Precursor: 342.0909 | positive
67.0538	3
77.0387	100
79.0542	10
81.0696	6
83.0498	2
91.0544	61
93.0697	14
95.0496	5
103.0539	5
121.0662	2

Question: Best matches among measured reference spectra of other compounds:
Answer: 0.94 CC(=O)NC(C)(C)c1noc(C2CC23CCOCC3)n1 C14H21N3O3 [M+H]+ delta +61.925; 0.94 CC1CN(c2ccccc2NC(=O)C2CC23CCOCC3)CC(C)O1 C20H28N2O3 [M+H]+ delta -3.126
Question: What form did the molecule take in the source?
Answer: [M+H]+
Question: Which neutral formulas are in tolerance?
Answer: C16H17ClFNO4 (+1.8 ppm), C12H18F3N3OS2 (-2.1 ppm), C11H18Cl2FN5O2 (+4.3 ppm), C12H15F4N3O2S (+4.4 ppm), C16H18Cl2FN3 (-7.5 ppm); 83 CHNOPSFCl formulas within 10 ppm
Question: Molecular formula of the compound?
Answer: C16H17ClFNO4
Question: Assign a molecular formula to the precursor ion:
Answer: C16H18ClFNO4+
Question: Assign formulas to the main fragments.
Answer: 103.0539 C8H7+; 95.0496 C6H7O+; 93.0697 C7H9+; 91.0544 C7H7+; 81.0696 C6H9+; 79.0542 C6H7+; 77.0387 C6H5+; 67.0538 C5H7+
Question: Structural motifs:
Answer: carboxylic acid; amide; benzene ring; aryl fluoride; aryl chloride
Question: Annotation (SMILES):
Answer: O=C(O)C(NC(=O)C1CC12CCOCC2)c1ccc(Cl)c(F)c1
Question: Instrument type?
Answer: Bruker timsTOF Pro 2
Question: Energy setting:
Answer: 60 eV
Question: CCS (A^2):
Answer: 178.5
